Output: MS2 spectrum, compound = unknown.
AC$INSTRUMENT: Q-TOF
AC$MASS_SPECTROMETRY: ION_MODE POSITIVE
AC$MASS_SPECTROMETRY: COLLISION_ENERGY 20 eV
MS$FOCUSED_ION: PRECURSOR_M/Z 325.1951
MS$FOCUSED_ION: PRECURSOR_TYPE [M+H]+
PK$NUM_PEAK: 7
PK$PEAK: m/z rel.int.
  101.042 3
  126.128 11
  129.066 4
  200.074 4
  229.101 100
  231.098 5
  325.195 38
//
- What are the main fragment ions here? 229.101 C10H17N2O2S+, 129.066 C5H9N2O2+, 126.128 C8H16N+
- Which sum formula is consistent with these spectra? C17H28N2O2S
- Output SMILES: O=C(NC1CCSCC1)C1CC(=O)N(C2CCCCCC2)C1
